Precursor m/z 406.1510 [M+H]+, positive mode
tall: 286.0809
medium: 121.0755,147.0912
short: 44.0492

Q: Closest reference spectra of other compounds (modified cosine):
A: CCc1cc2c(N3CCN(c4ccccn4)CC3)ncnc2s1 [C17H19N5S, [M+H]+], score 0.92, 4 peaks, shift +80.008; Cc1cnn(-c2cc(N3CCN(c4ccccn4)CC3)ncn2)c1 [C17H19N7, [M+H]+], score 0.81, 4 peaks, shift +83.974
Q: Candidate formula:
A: C22H20FN5S
Q: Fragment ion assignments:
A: 286.0809 C15H13FN3S+; 147.0912 C9H11N2+; 121.0755 C7H9N2+
Q: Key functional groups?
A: benzene ring; pyridine; piperazine; thiophene; pyrimidine; aryl fluoride
Q: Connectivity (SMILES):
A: Cc1sc2ncnc(N3CCN(c4ccccn4)CC3)c2c1-c1ccc(F)cc1
Q: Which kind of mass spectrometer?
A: Orbitrap ID-X
Q: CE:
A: 45% (normalized)
